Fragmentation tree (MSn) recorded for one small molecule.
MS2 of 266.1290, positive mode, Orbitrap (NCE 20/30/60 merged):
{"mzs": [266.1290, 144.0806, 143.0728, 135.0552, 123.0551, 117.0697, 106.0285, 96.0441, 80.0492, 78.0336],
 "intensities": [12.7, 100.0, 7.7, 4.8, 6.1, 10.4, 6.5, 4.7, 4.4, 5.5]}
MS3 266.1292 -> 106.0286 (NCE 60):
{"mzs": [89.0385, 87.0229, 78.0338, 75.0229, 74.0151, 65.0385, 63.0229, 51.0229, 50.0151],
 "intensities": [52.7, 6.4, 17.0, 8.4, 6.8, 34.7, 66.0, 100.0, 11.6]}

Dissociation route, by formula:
C16H16N3O+ -(C10H12N2)-> C6H4NO+
ADDUCT: [M+H]+
FORMULA: C16H15N3O
CLASS: Indoles and derivatives / Indoles
SMILES: O=C(NCCc1c[nH]c2ccccc12)c1cccnc1
NAME: Nicotredole
